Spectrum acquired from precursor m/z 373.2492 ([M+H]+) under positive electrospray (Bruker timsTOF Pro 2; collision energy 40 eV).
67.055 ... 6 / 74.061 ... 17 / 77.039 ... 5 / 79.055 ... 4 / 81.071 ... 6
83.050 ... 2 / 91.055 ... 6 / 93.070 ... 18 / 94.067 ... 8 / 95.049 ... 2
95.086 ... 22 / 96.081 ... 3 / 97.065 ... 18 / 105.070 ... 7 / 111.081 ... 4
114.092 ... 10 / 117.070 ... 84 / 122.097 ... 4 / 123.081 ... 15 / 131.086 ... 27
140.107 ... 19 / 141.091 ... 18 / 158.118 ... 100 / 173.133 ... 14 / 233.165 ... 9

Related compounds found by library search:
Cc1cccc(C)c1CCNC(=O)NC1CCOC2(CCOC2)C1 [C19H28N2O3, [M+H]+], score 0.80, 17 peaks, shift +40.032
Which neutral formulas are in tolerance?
C17H35F3N2OS (-0.8 ppm), C22H32N2O3 (+1.7 ppm), C18H36F3O2P (+3.8 ppm); 30 CHNOPSFCl formulas within 10 ppm
Neutral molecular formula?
C22H32N2O3
Substructures:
urea, benzene ring
Enter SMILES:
CC(C)C1CC(CNC(=O)NC2CCOC3(CCOC3)C2)c2ccccc21
